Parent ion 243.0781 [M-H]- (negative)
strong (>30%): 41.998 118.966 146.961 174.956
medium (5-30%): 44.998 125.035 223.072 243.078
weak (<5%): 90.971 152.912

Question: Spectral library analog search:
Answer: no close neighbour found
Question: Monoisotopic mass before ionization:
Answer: 244.0859
Question: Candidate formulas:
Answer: C7H18Cl2N4O (-1.6 ppm), C10H13FN2O4 (-2.3 ppm), C11H14F2N2S (+3.3 ppm), C11H17O4P (-4.4 ppm), C10H16ClF3O (+4.9 ppm); 10 CHNOPSFCl formulas within 5 ppm
Question: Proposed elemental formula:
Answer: C10H13FN2O4
Question: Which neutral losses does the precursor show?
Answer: FH (hydrogen fluoride) to 223.072
Question: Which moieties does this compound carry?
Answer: alcohol; pyrimidine
Question: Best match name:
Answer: Alovudine
Question: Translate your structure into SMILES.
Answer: Cc1cn(C2CC(F)C(CO)O2)c(=O)[nH]c1=O
Question: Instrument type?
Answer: Orbitrap ID-X
Question: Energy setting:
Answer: stepped or merged NCE 20/30/60
